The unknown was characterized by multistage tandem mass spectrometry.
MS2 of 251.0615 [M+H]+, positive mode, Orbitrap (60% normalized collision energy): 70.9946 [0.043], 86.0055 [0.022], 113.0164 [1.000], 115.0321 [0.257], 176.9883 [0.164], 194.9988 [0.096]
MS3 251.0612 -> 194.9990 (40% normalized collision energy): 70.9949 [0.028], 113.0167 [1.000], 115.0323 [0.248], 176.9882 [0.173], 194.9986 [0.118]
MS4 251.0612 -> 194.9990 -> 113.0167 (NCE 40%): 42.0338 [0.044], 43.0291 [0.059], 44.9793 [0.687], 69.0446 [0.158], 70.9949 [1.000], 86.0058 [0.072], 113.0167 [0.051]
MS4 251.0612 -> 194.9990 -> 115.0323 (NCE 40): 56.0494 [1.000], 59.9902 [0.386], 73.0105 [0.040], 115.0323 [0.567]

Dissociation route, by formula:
C8H16N2O3PS+ -(C4H8)-> C4H8N2O3PS+ -(H3O3P)-> C4H5N2S+
C8H16N2O3PS+ -(C4H8)-> C4H8N2O3PS+ -(HO3P)-> C4H7N2S+
Top-ranked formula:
C8H15N2O3PS
Write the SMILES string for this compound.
CCOP(=O)(Cc1csc(N)n1)OCC
